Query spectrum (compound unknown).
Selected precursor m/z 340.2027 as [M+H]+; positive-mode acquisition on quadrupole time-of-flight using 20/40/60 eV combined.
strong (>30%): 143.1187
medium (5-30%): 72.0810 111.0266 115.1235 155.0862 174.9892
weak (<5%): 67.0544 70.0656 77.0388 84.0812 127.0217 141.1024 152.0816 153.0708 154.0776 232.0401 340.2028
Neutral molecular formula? C20H25N3O2
Tentative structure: N1(CC)CCCN(C(=O)NCCc2cccc3ccccc23)CC1=O
